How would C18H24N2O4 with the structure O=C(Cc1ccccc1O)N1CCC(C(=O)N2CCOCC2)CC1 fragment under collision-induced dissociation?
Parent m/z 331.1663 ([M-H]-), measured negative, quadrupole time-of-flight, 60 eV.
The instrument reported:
77.0398 18 C6H5-
105.0340 8 C7H5O-
133.0297 100 C8H5O2-
Ion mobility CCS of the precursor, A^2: 175.1
